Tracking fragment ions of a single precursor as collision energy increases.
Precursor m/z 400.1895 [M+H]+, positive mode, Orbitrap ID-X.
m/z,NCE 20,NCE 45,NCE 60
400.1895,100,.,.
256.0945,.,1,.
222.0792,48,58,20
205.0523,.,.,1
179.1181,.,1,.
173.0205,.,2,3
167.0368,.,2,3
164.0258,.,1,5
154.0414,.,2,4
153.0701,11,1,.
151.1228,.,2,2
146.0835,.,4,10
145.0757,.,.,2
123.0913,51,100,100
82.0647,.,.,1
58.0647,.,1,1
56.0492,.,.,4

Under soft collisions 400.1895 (C21H27ClN5O+) leads; under hard collisions 123.0913 (C7H11N2+) leads.
Which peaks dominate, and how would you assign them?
222.0792 C11H13ClN3+, 146.0835 C9H10N2+, 123.0913 C7H11N2+
Provide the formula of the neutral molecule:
C21H26ClN5O
What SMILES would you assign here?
Cc1nn(-c2ccc(Cl)cc2)c(NC(=O)C(C)Cc2c(C)nn(C)c2C)c1C
